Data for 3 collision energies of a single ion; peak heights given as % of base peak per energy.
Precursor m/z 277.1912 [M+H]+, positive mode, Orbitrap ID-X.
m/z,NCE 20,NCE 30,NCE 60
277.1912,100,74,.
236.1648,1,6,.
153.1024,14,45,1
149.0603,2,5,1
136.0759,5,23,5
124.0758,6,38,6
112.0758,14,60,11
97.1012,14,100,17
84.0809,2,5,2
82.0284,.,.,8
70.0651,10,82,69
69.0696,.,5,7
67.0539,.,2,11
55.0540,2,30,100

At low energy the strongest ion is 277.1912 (C16H25N2O2+), but at high energy 55.0540 (C4H7+) outgrows it.
{"fragments": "153.1024 C8H13N2O+, 136.0759 C8H10NO+, 124.0758 C7H10NO+, 112.0758 C6H10NO+, 97.1012 C7H13+, 70.0651 C4H8N+, 67.0539 C5H7+, 55.0540 C4H7+", "formula": "C16H24N2O2", "smiles": "O=C(C1CCCCCC1)N1CCCC1c1cc(C)no1"}
